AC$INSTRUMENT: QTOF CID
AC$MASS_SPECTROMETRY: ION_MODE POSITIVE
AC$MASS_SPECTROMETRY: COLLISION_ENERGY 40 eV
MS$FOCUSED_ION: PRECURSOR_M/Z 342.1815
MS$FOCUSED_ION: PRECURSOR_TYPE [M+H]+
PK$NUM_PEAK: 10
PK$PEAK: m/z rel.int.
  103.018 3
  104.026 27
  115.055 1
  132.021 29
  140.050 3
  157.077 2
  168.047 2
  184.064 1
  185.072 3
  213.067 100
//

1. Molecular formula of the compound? C19H23N3O3
2. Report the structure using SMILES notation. CC(C)(O)C1CCCN1C(=O)c1ccc(-c2nc(C3CC3)no2)cc1
